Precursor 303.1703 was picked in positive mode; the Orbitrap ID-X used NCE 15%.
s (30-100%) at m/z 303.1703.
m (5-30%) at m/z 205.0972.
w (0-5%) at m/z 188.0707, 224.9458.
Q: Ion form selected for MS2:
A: [M+H]+
Q: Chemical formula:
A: C17H22N2O3
Q: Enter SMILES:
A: CC1(C)C(=O)Nc2ccc(C(=O)NC3CCC(O)CC3)cc21
